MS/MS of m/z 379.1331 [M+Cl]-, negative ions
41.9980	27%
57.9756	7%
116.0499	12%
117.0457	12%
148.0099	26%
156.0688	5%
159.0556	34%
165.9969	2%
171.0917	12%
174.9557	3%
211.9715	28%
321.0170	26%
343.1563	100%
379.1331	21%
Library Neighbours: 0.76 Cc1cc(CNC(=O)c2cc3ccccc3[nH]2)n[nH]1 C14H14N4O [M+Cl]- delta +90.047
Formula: C21H20N4O
Diagnostic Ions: 41.9980 = cyanate
Smiles: Cn1nccc1-c1ccc(CCNC(=O)c2cc3ccccc3[nH]2)cc1
Name: N-{2-[4-(1-methyl-1H-pyrazol-5-yl)phenyl]ethyl}-1H-indole-2-carboxamide
Instrument: Orbitrap ID-X, MSn scans merged into one pseudo-MS2
Collision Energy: merged NCE 15/20/40/60
